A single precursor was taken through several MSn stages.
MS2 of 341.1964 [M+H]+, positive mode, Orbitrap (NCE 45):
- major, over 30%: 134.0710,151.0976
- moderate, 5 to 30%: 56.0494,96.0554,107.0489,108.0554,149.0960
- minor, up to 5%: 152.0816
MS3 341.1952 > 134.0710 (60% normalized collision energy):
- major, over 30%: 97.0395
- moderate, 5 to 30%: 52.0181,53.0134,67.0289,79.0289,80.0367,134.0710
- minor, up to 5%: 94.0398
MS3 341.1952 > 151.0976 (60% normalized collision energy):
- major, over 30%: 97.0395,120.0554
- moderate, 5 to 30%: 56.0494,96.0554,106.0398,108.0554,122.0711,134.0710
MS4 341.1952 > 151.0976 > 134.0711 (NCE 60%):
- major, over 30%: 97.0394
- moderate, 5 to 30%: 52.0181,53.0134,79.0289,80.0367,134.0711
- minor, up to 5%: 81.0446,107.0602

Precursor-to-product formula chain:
C19H25N4O2+ -(C12H17NO2)-> C7H8N3+
C19H25N4O2+ -(C12H14O2)-> C7H11N4+ -(H3N)-> C7H8N3+
{"formula": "C19H24N4O2", "smiles": "N1(C(=O)CCc2ccc(OCCC)cc2)CC(Nc2ncccn2)C1"}
